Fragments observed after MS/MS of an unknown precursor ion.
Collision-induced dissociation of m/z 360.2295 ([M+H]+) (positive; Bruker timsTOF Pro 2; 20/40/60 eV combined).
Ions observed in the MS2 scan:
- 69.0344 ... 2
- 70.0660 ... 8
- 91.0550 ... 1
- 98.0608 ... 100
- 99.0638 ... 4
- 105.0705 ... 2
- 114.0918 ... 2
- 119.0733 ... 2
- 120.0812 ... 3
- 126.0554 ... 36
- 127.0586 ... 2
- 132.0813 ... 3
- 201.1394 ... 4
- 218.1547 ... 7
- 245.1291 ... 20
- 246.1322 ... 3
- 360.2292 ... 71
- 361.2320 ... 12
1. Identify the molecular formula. C20H29N3O3
2. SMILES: CC1CN(Cc2ccc(CNC(=O)CN3CCCC3=O)cc2)CC(C)O1
3. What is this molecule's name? N-({4-[(2,6-dimethylmorpholin-4-yl)methyl]phenyl}methyl)-2-(2-oxopyrrolidin-1-yl)acetamide
